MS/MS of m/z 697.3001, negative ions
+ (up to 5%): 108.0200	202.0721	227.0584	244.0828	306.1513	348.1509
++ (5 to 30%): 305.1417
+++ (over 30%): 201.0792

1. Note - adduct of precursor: [2M-H]-
2. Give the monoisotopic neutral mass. 349.1539
3. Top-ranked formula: C19H19N5O2
4. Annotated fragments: 305.1417 C18H17N4O-, 201.0792 C10H9N4O-, 108.0200 C4H2N3O-
5. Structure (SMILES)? NC(=O)Nc1cccc(C(=O)Nc2ccnn2CCc2ccccc2)c1
6. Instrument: Bruker timsTOF Pro 2
7. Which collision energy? 60 eV
8. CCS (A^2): 256.2
